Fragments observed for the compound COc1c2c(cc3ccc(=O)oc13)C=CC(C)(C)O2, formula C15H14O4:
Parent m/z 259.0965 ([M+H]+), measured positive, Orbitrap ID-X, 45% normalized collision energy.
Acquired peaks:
{128.0618, 9} <C10H8+>, {143.0853, 10}, {171.0804, 9} <C12H11O+>, {199.0753, 7} <C13H11O2+>, {201.0545, 17} <C12H9O3+>, {215.0703, 6} <C13H11O3+>, {226.0624, 8} <C14H10O3+>, {227.0702, 10} <C14H11O3+>, {229.0497, 100} <C13H9O4+>, {243.0653, 61} <C14H11O4+>, {244.0730, 33} <C14H12O4+>, {259.0964, 15} <C15H15O4+>
